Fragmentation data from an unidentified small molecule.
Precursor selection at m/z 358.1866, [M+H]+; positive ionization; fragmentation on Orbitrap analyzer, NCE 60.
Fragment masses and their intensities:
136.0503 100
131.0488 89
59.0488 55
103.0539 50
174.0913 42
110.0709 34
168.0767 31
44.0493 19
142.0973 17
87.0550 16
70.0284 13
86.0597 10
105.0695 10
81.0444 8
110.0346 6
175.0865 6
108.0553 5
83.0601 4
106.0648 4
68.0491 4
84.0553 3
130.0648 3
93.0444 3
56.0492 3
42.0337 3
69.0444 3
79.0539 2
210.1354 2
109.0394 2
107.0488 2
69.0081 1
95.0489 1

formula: C18H23N5O3
smiles: COCCn1ccc(NC(=O)N2CCNC(=O)CC2c2ccccc2)n1
